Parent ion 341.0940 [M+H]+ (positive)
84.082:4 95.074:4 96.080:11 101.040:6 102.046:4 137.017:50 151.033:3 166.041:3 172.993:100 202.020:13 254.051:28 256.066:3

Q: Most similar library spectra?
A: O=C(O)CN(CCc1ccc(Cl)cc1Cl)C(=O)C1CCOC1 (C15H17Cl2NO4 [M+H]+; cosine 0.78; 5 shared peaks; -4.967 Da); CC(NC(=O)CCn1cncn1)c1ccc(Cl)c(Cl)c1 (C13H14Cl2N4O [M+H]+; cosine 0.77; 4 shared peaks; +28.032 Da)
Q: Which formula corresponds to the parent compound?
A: C15H18Cl2N4O
Q: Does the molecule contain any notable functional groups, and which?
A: alcohol; tertiary amine; benzene ring; pyrrolidine; aryl chloride
Q: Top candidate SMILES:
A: c1(Cl)cc(Cl)cc(CCN2CCC(O)(Cn3ccnn3)C2)c1
Q: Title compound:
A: 1-[2-(3,5-dichlorophenyl)ethyl]-3-[(1H-1,2,3-triazol-1-yl)methyl]pyrrolidin-3-ol
Q: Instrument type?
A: Bruker timsTOF Pro 2
Q: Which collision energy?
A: 40 eV
Q: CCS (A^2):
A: 232.3
